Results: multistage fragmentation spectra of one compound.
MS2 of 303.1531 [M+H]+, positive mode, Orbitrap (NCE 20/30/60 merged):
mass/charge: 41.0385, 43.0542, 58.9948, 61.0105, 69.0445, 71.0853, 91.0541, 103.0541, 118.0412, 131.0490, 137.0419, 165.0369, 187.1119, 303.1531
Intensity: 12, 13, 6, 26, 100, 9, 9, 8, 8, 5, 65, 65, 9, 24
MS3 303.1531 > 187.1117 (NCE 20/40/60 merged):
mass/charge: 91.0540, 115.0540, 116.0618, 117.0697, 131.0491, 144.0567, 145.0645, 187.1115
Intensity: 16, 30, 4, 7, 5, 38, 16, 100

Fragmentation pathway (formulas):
C17H23N2OS+ -(C4H8N2S)-> C13H15O+
FORMULA	C17H22N2OS
CLASS	Benzenoids / Phenol ethers
SMILES	c1cn(C(=CSC)c2ccccc2OCCCCC)cn1
NAME	Neticonazole
